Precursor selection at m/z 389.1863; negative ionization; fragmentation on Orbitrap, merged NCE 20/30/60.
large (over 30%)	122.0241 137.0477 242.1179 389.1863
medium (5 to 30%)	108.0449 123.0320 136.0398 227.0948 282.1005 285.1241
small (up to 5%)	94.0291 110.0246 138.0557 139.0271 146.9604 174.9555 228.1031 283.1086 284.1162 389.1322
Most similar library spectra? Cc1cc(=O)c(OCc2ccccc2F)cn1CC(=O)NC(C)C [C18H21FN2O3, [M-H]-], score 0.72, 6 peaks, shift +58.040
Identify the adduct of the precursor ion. [M-H]-
State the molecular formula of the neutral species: C24H26N2O3
Annotate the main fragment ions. 242.1179 C15H16NO2-, 137.0477 C7H7NO2-, 122.0241 C6H4NO2-
Determine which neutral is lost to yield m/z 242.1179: C9H9NO
Structure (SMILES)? Cc1ccc(COc2cn(CC(=O)NCCc3ccccc3)c(C)cc2=O)cc1
